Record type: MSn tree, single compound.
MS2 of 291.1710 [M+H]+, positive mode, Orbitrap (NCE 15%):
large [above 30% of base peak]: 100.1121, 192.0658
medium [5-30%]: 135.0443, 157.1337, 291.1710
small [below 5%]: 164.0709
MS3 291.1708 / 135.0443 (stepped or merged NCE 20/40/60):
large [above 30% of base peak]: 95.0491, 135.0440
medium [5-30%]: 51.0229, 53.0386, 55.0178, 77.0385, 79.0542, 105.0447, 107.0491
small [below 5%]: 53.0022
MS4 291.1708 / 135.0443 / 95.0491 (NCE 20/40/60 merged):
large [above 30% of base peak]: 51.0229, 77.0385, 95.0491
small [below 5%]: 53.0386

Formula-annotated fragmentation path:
C16H23N2O3+, minus C8H16N2O gives C8H7O2+, minus C2O gives C6H7O+
formula	C16H22N2O3
smiles	Cc1ccc(O)c(C(=O)NCC(=O)NC2CCCCC2)c1
